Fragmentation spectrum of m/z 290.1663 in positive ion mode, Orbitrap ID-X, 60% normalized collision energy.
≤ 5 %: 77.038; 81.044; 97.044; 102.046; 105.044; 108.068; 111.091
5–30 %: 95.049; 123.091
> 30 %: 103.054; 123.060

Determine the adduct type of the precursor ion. [M+H]+
Determine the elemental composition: C16H20FN3O
Proposed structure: CC(C)c1cnn(CC(=O)NC(C)c2ccc(F)cc2)c1
